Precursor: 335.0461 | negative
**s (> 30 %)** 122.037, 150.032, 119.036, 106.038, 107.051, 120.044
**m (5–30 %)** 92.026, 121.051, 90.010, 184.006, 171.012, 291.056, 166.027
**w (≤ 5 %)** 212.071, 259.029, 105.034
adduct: [M-H]-
candidate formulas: C11H6F2N8O3 (+0.8 ppm), C13H12N4O5S (+1.6 ppm), C10H16ClF3N2O3S (+3.4 ppm), C14H13N2O6P (+6.7 ppm); 115 CHNOPSFCl formulas within 10 ppm
formula: C13H12N4O5S
precursor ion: C13H11N4O5S-
name: 3-[(4-cyano-1-methyl-1H-pyrazol-3-yl)sulfamoyl]-2-hydroxy-5-methylbenzoic acid
smiles: Cc1cc(C(=O)O)c(O)c(S(=O)(=O)Nc2nn(C)cc2C#N)c1
instrument: Bruker timsTOF Pro 2
collision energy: 40 eV
ccs: 171.3
